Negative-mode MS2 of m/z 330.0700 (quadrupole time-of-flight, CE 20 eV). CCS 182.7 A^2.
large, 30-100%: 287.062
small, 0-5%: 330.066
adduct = [M-H]-
candidate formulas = C17H15FNO3P (-0.2 ppm), C11H23ClNO4PS (-0.4 ppm), C10H13N5O8 (+2.6 ppm), C13H18ClN3O3S (+4.6 ppm); 78 CHNOPSFCl formulas within 10 ppm
formula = C13H18ClN3O3S
precursor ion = C13H17ClN3O3S-
fragments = 287.062 C12H16ClN2O2S-
neutral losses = CHNO (isocyanic acid) to 287.062
smiles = Cc1cc(Cl)ccc1S(=O)(=O)NCC1CCN(C(N)=O)C1
